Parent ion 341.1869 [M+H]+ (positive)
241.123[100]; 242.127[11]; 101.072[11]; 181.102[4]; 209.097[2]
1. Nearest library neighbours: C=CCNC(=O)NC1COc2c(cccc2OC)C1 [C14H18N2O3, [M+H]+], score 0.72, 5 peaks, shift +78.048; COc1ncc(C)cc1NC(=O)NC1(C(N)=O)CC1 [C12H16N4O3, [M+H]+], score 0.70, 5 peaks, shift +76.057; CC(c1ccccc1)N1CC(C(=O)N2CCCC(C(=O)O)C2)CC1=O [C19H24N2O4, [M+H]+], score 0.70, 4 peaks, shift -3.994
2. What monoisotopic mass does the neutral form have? 340.1787
3. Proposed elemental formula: C20H24N2O3
4. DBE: 10
5. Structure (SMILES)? COc1ccc(CC(NC(=O)N2CCC2)c2ccccc2)cc1OC
6. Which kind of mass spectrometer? Bruker timsTOF Pro 2
7. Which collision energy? 20 eV
8. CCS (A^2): 184.1
